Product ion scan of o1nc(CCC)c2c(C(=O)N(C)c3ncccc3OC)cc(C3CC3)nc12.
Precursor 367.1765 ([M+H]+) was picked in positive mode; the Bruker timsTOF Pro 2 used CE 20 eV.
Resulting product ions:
139.0874 4
187.0510 8
200.0825 32
229.0981 5
325.1300 100
367.1776 23
Ion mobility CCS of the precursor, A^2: 184.3
